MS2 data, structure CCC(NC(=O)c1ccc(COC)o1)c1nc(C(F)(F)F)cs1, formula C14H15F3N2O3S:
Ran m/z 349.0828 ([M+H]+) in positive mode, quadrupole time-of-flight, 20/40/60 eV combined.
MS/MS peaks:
79.018 6 C5H3O+ | 81.034 19 C5H5O+ | 96.045 7 C5H6NO+ | 106.976 13 | 111.044 43 C6H7O2+ | 124.040 37 C6H6NO2+ | 139.040 78 C7H7O3+ | 156.066 26 C7H10NO3+ | 165.994 14 | 174.019 62 | 194.025 92 | 196.021 6 | 235.015 10 C8H6F3N2OS+ | 317.057 100 C13H12F3N2O2S+ | 319.055 7 | 349.083 11 C14H16F3N2O3S+
Collision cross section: 175.1
